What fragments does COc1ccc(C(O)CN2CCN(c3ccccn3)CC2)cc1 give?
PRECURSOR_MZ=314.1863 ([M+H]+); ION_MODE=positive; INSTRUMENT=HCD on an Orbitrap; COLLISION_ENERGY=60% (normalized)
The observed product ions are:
(78.0336, 33) [C5H4N+]
(91.0538, 32) [C7H7+]
(94.0648, 40) [C6H8N+]
(95.0600, 27) [C5H7N2+]
(96.0440, 304)
(105.0444, 35) [C6H5N2+]
(105.0695, 47) [C8H9+]
(119.0601, 102) [C7H7N2+]
(121.0756, 928) [C7H9N2+]
(123.0549, 26)
(131.0599, 27) [C8H7N2+]
(132.0679, 121) [C8H8N2+]
(135.0801, 64) [C9H11O+]
(144.0567, 34)
(147.0914, 999) [C9H11N2+]
(253.1339, 22) [C16H17N2O+]
